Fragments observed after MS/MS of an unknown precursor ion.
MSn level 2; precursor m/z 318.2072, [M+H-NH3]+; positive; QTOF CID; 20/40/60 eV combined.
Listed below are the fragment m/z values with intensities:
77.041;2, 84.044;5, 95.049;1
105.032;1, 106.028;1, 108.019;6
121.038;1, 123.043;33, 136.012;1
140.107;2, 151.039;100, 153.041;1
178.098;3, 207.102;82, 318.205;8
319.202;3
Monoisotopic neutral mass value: 334.2256
Ion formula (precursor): C19H28NO3+
Which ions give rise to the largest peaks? 207.102 C12H15O3+, 151.039 C8H7O3+, 123.043 C7H7O2+, 84.044 C4H6NO+
Can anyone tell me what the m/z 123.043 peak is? C7H7O2+
Which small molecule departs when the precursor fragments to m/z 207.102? C7H13N
Determine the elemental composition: C19H30N2O3
Note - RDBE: 6
Substructure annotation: amide; methoxy; primary amine; benzene ring; piperidine
Propose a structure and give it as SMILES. COc1cc(C(=O)N2CCCC(C(C)N)C2)ccc1OCC(C)C
